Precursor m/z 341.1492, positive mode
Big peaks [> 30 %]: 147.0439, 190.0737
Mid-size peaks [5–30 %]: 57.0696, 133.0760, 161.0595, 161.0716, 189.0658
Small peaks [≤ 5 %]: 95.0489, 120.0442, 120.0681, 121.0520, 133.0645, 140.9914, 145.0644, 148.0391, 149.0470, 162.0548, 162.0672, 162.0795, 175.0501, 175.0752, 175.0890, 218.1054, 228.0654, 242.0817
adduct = [M+H]+
candidate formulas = C19H20N2O4 (-1.1 ppm), C14H21ClN6O2 (+1.4 ppm), C16H21FN2O5 (-4.5 ppm); 30 CHNOPSFCl formulas within 5 ppm
formula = C19H20N2O4
groups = phenol; methoxy; benzene ring; pyrazole
smiles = CCOc1ccc(-c2n[nH]c(C)c2Oc2cccc(OC)c2)c(O)c1
instrument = Orbitrap ID-X
collision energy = NCE 60%
